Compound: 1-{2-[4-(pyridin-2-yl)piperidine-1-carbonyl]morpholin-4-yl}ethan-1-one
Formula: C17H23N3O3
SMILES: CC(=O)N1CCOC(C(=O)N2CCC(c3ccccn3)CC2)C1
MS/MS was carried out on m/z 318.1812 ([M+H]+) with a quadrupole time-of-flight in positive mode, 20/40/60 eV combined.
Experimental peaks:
  86.0606 43 <C4H8NO+>
  117.0577 4 <C8H7N+>
  118.0649 3 <C8H8N+>
  128.0710 3 <C6H10NO2+>
  131.0730 3 <C9H9N+>
  146.0968 22 <C10H12N+>
  161.1079 7 <C10H13N2+>
  163.1233 21 <C10H15N2+>
  175.1233 2 <C11H15N2+>
  276.1714 8 <C15H22N3O2+>
  290.1872 2 <C16H24N3O2+>
  318.1822 100 <C17H24N3O3+>
